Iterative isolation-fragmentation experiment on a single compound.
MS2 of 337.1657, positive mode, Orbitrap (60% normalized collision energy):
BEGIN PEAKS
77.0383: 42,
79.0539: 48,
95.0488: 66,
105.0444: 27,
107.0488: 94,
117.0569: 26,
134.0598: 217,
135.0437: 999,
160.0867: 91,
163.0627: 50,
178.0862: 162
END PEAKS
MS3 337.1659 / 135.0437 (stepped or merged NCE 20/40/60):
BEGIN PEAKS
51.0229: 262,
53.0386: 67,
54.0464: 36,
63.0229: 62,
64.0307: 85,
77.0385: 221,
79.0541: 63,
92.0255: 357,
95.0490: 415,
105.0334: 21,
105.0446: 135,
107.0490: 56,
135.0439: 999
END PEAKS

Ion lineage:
C19H21N4O2+, minus C11H14N4 gives C8H7O2+
Note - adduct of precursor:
[M+H]+
Deduce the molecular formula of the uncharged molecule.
C19H20N4O2
Structural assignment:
COc1ccccc1C(=O)NCCn1nc(-c2cccnc2)cc1C
